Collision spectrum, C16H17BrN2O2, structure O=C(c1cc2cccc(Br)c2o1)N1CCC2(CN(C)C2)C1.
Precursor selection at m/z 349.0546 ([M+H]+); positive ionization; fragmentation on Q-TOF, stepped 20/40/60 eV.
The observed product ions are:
+++ (>30%): 166.9497 [C7H4Br+] / 222.9397 [C9H4BrO2+] / 349.0554 [C16H18BrN2O2+] | ++ (5-30%): 306.0136 [C14H13BrNO2+] | + (<5%): 96.0810 [C6H10N+] / 110.0970 [C7H12N+] / 290.0177 [C14H13BrNO+] / 318.0124 [C15H13BrNO2+]
